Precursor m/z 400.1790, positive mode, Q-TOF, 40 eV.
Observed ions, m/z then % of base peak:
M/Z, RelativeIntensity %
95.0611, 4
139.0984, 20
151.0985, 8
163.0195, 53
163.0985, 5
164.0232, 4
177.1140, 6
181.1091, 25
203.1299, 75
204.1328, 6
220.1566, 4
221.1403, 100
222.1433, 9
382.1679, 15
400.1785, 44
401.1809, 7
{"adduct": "[M+H]+", "neutral_losses": "H2O (water) to 382.1679", "formula": "C20H22FN5O3", "groups": "amide, alcohol, aniline nitrogen, benzene ring, pyrrolidine, furan, pyrimidine", "smiles": "CN(C)c1cc(N2CC(O)CC2CNC(=O)c2coc3cc(F)ccc23)ncn1"}
